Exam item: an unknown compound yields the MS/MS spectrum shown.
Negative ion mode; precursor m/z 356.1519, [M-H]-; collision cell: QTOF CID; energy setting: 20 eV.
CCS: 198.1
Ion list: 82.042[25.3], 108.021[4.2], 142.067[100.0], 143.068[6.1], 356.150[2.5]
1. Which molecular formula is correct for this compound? C21H19N5O
2. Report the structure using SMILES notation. O=C(Nc1ccn(CCc2ccncc2)n1)Nc1cccc2ccccc12
